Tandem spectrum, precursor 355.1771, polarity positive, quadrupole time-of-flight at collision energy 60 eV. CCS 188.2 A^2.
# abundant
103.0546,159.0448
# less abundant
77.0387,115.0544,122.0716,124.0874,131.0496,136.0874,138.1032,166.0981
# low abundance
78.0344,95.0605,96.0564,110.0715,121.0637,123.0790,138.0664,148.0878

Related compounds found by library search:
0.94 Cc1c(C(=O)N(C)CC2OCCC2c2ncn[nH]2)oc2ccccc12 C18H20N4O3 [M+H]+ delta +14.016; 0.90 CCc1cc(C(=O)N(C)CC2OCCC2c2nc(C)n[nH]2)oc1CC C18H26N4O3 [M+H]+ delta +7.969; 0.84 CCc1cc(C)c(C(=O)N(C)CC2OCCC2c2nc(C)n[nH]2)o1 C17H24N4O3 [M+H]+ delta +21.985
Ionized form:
[M+H]+
Which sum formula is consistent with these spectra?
C19H22N4O3
MS2 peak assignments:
166.0981 C8H12N3O+; 159.0448 C10H7O2+; 136.0874 C7H10N3+; 131.0496 C9H7O+; 124.0874 C6H10N3+; 122.0716 C6H8N3+; 103.0546 C8H7+; 77.0387 C6H5+
Characteristic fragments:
77.0387 = phenyl
Unsaturation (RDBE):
11
Give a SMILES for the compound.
Cc1n[nH]c(C2CCOC2CN(C)C(=O)c2oc3ccccc3c2C)n1
